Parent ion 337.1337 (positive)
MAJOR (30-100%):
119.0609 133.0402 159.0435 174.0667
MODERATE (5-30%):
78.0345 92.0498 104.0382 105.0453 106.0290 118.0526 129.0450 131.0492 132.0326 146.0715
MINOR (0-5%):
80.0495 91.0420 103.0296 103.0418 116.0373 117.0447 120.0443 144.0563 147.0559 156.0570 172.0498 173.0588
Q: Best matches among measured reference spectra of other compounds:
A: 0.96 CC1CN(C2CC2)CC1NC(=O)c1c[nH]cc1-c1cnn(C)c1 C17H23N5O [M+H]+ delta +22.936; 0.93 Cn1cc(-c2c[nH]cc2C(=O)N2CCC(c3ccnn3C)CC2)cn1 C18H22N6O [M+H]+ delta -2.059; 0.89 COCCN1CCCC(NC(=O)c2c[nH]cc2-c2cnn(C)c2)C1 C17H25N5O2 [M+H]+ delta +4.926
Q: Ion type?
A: [M+H]+
Q: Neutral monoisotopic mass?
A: 336.1256
Q: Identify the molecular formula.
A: C15H20N4O3S
Q: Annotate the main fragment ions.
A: 174.0667 C9H8N3O+; 133.0402 C7H5N2O+; 119.0609 C7H7N2+
Q: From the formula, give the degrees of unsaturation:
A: 8
Q: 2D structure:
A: CC1CN(C(=O)c2c[nH]cc2-c2cnn(C)c2)CCS(=O)(=O)C1
Q: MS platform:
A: Bruker timsTOF Pro 2
Q: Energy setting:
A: 60 eV
Q: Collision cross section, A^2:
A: 173.8
